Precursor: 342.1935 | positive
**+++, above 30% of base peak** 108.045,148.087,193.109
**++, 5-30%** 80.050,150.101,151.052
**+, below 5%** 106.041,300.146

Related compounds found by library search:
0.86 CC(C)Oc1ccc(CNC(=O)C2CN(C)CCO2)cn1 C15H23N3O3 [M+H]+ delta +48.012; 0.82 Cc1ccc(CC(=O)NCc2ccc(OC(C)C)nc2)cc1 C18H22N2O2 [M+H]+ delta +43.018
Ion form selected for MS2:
[M+H]+
What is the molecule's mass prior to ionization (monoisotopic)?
341.1852
Possible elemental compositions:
C15H32FNO2S2 (+1.1 ppm), C18H23N5O2 (+3.1 ppm), C12H25F2N5O4 (-3.6 ppm), C10H28ClN9S (-4.3 ppm), C12H28ClN5O4 (+9.5 ppm); 30 CHNOPSFCl formulas within 10 ppm
Molecular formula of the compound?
C18H23N5O2
Suggested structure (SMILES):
CCCOc1ccc(CNC(=O)c2ccnc(N3CCCC3)n2)cn1
Q: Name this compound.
N-[(6-propoxypyridin-3-yl)methyl]-2-(pyrrolidin-1-yl)pyrimidine-4-carboxamide
Instrument:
Bruker timsTOF Pro 2
Collision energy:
40 eV
CCS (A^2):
196.1
